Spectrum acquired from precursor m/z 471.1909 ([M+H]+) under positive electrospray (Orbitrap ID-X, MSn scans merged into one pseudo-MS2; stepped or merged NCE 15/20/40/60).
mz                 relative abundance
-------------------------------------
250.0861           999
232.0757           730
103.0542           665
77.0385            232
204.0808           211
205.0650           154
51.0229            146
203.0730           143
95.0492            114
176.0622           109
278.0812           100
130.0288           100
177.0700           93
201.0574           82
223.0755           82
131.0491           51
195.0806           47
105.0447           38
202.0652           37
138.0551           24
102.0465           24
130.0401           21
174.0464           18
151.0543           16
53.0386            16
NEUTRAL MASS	470.1842
CANDIDATE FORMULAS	C17H32Cl2F4N4O2 (-0.5 ppm), C28H26N2O5 (-1.2 ppm), C22H31ClF4O4 (-2.3 ppm), C14H32F2N4O9S (-4.6 ppm); 135 CHNOPSFCl formulas within 5 ppm
FORMULA	C28H26N2O5
FRAGMENTS	250.0861 C16H12NO2+; 232.0757 C16H10NO+; 103.0542 C8H7+
DIAGNOSTIC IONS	77.0385 = phenyl
GROUPS	ester, amide, imide, benzene ring
SMILES	CCCCOC(=O)c1ccc(NC(=O)C(Cc2ccccc2)N2C(=O)c3ccccc3C2=O)cc1
